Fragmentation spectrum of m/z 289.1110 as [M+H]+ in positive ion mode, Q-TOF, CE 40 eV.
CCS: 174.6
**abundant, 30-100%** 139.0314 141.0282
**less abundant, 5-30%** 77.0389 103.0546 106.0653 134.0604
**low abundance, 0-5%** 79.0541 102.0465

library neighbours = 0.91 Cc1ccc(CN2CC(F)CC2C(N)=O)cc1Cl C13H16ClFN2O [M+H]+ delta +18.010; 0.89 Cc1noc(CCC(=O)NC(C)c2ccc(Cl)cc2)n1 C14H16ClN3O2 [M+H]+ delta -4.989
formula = C16H17ClN2O
precursor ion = C16H18ClN2O+
fragments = 139.0314 C8H8Cl+, 134.0604 C8H8NO+, 106.0653 C7H8N+, 103.0546 C8H7+, 77.0389 C6H5+
diagnostic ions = 77.0389 = phenyl
rdbe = 9
smiles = Cc1ccc(CNCc2cccc(C(N)=O)c2)cc1Cl
